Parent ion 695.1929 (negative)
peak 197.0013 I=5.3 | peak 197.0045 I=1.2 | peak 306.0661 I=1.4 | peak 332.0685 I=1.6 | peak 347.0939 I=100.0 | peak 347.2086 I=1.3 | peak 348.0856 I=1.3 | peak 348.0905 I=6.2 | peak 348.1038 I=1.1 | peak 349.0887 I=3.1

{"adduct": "[2M-H]-", "neutral_mass": "348.1005", "formula": "C14H16N6O3S", "name": "3-methyl-N-{2-methyl-5H,6H,7H,8H-[1,2,4]triazolo[1,5-a]pyridin-8-yl}-[1,2]oxazolo[5,4-b]pyridine-5-sulfonamide", "smiles": "Cc1nc2n(n1)CCCC2NS(=O)(=O)c1cnc2onc(C)c2c1", "instrument": "Bruker timsTOF Pro 2", "collision_energy": "40 eV", "ccs": "236.9"}
